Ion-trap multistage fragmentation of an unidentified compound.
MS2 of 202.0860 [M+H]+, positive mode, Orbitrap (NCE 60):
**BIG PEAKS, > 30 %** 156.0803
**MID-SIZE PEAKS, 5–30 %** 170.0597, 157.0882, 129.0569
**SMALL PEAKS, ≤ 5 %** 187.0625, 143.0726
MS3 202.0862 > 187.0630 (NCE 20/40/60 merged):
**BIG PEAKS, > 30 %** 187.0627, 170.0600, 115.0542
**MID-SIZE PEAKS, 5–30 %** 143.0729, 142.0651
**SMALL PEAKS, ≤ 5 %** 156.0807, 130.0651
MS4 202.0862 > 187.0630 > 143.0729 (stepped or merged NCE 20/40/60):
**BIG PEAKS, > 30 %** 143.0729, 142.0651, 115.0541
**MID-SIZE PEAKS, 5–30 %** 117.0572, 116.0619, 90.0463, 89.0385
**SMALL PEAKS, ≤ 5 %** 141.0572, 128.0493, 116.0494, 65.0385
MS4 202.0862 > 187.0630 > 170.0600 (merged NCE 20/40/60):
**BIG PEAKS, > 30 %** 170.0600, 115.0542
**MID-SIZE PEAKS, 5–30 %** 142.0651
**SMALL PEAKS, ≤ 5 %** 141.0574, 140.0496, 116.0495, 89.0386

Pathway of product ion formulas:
C12H12NO2+ -(CH3)-> C11H9NO2+ -(CO2)-> C10H9N+
C12H12NO2+ -(CH3)-> C11H9NO2+ -(HO)-> C11H8NO+
- Formula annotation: C12H11NO2
- Common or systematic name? 2-(quinolin-3-yl)propanoic acid
- Inferred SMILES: CC(C(=O)O)c1cnc2ccccc2c1
